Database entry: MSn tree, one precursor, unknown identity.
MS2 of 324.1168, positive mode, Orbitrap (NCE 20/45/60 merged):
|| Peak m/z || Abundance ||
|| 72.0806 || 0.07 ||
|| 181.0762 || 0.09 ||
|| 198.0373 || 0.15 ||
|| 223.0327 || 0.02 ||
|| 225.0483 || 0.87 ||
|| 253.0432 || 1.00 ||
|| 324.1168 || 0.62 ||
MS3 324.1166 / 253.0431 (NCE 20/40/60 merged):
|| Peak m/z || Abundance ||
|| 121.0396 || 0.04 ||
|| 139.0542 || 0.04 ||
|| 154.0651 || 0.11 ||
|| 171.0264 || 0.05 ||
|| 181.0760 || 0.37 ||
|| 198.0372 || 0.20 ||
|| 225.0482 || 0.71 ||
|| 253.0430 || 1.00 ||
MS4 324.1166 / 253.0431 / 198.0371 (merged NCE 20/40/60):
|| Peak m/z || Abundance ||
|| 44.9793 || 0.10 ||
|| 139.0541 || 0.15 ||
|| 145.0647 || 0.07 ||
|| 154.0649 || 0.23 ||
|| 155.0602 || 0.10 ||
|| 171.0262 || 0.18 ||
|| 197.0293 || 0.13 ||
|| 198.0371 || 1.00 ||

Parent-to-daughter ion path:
C18H18N3OS+, minus C4H9N gives C14H9N2OS+, minus C2HNO gives C12H8NS+
1. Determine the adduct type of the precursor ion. [M+H]+
2. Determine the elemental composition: C18H17N3OS
3. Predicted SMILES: Nc1c(C(=O)N2CCCC2)sc2nc(-c3ccccc3)ccc12
